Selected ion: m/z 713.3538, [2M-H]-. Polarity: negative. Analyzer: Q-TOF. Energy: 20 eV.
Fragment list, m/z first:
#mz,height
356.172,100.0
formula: C18H23N5O3
precursor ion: C36H45N10O6-
fragments: 356.172 C18H22N5O3-
